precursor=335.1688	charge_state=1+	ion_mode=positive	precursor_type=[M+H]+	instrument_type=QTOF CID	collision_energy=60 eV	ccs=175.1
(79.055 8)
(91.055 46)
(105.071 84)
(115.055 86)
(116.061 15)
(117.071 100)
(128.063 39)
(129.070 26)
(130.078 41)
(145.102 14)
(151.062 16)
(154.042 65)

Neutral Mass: 334.1605
Precursor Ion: C17H21F2N4O+
Fragments: 154.042 C6H5FN3O+, 151.062 C6H7N4O+, 145.102 C11H13+, 130.078 C5H9FN3+
Formula: C17H20F2N4O
Rdbe: 9
Groups: urea; benzene ring; pyrazole
Smiles: c1cc(C)cc(C2(NC(=O)Nc3cnn(C)c3C(F)F)CCC2)c1
